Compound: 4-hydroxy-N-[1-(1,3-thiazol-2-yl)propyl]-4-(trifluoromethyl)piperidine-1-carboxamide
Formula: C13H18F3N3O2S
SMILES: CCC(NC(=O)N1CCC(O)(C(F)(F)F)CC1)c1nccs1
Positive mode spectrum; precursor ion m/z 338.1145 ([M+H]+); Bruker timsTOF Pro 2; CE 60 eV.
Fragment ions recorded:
77.0202 : 0.04
86.0061 : 0.04
93.0576 : 0.03
95.0297 : 0.04
98.0064 : 0.50
100.0021 : 0.02
103.0363 : 0.04
115.0362 : 0.08
126.0378 : 1.00
128.0334 : 0.06
132.0619 : 0.10
152.0686 : 0.08
170.0797 : 0.04
CCS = 172.4
